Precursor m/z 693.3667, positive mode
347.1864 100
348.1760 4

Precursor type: [2M+H]+
Monoisotopic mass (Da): 346.1794
Predicted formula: C21H22N4O
Instrument: Bruker timsTOF Pro 2
Collision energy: 20 eV
Collision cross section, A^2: 254.2
